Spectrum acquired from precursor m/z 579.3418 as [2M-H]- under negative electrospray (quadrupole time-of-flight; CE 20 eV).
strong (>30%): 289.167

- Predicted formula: C15H22N4O2
